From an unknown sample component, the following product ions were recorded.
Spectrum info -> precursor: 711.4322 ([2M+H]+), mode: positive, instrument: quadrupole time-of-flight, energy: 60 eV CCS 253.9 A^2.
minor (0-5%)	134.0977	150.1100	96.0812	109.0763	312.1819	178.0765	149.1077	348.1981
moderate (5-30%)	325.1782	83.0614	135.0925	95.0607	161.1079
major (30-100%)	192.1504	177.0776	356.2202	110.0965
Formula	C18H25N7O
Smiles	Cc1noc2ncnc(N(C)CC3CCCN(C)C3c3cncn3C)c12
